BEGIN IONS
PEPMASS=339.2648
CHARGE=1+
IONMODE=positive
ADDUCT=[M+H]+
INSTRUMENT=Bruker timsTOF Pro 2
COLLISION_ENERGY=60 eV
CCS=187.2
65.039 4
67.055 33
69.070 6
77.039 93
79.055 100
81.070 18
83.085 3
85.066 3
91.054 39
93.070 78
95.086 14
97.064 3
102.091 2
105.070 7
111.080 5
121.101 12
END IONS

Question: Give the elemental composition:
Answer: C19H34N2O3
Question: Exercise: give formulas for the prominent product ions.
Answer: 93.070 C7H9+; 91.054 C7H7+; 79.055 C6H7+; 77.039 C6H5+; 67.055 C5H7+
Question: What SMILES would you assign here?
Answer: CCOC1CC(N(C)CC(=O)NCC2CCOC2)C12CCCCC2
